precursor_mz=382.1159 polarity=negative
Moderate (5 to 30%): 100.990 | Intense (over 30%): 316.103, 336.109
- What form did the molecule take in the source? [M+HCOO]-
- Monoisotopic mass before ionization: 337.1169
- Possible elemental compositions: C9H16F5N5O3 (+1.1 ppm), C14H19ClF3N3O (+2.4 ppm), C8H21ClFN5O6 (+3.7 ppm), C14H25Cl2N3S (+9.1 ppm); 59 CHNOPSFCl formulas within 10 ppm
- Top-ranked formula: C14H19ClF3N3O
- Precursor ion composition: C15H20ClF3N3O3-
- Assigned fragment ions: 336.109 C14H18ClF3N3O-; 316.103 C14H17ClF2N3O-; 100.990 C3H2ClN2-
- Output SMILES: O=C(CCn1cc(Cl)cn1)NC1CCCCC1CC(F)(F)F
- Which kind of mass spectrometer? Bruker timsTOF Pro 2
- Collision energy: 20 eV
- Collision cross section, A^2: 193.6
